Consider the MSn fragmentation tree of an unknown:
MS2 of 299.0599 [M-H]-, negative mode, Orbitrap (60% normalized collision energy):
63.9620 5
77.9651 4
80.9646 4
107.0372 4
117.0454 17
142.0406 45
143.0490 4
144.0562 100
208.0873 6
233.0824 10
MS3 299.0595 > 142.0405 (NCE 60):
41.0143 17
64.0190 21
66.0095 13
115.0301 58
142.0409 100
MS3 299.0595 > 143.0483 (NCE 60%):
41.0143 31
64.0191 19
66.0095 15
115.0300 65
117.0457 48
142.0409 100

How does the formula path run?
C14H11N4O2S- -(C6H7NO2S)-> C8H4N3-
C14H11N4O2S- -(C6H6NO2S)-> C8H5N3-
Neutral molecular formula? C14H12N4O2S. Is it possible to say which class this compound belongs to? Diazanaphthalenes / Benzodiazines. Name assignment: sulfaquinoxaline. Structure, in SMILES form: O=S(=O)(Nc1cnc2ccccc2n1)c1ccc(N)cc1.
